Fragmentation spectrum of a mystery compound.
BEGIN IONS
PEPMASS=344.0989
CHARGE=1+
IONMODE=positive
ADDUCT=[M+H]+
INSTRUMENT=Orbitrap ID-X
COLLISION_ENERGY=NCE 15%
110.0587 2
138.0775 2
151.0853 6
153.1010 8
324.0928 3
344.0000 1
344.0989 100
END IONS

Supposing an [M+H]+ ion, M works out to 344.0989 - 1.0073 = 343.0916 Da.
Against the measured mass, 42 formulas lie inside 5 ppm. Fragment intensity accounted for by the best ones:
C11H9F4N9 -0.2 ppm, 100%
C13H15F2N5O2S +0.5 ppm, 100%
C12H14FN5O6 -3.5 ppm, 100%
C8H10F5N9O -3.6 ppm, 100%
C10H13F4N5O4 +3.7 ppm, 100%
C13H15F2N5O2S and C11H9F4N9 explain the fragments about equally well. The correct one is C13H15F2N5O2S (+0.5 ppm, RDBE 8).
Major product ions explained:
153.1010 C6H11N5+, loss of C7H5F2O2S
151.0853 C6H9N5+, loss of C7H7F2O2S
Here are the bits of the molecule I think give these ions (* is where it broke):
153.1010 *N1CCN(c2ncn[nH]2)CC1
151.0853 *N1CCN(c2ncn[nH]2)CC1
Output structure O=S(=O)(c1cccc(C(F)F)c1)N1CCN(c2ncn[nH]2)CC1, formula C13H15F2N5O2S.
